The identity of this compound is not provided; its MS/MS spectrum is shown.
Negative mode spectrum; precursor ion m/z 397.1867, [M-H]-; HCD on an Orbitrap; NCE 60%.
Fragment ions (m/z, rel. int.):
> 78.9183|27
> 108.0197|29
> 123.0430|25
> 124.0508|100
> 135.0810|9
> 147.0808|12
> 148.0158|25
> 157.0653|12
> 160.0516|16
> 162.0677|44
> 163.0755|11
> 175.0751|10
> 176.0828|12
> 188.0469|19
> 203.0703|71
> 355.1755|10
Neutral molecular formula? C21H26N4O4. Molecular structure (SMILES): CC(=O)Nc1cnn(C2CCN(C(=O)COc3cccc4c3OC(C)(C)C4)C2)c1.
